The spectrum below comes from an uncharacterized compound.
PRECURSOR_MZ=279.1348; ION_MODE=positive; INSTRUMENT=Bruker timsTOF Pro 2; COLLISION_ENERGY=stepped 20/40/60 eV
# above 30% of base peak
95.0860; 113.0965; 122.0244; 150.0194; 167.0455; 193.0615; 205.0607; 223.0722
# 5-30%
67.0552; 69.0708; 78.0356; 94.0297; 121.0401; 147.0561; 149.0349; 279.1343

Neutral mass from [M+H]+: 279.1348 - 1.0073 = 278.1275 Da.
For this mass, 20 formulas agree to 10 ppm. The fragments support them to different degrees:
C14H18N2O4 +3.1 ppm, 98%
C12H20F2N2OS +3.9 ppm, 75%
C9H19ClN6O2 +6.2 ppm, 70%
m/z 122.0244 -> C6H4NO2+ (from C14H18N2O4); no match within C12H20F2N2OS.
Going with C14H18N2O4 here - most fragments fit it, +3.1 ppm off, RDBE 7.
Product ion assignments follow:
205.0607 C10H9N2O3+, loss of C4H10O
193.0615 C9H9N2O3+, loss of C5H10O
167.0455 C7H7N2O3+, loss of C7H12O
150.0194 C7H4NO3+, loss of C7H15NO
122.0244 C6H4NO2+, loss of C8H15NO2
113.0965 C7H13O+, loss of C7H6N2O3
95.0860 C7H11+, loss of C7H8N2O4
Parts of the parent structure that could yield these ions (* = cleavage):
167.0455 *NC(=O)c1cccc(C(=O)O)n1
150.0194 *C(=O)c1cccc(C(=O)O)n1
122.0244 *c1cccc(C(=O)O)n1
113.0965 *C1CCOC(C)(C)C1
Record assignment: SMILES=CC1(C)CC(NC(=O)c2cccc(C(=O)O)n2)CCO1; formula=C14H18N2O4
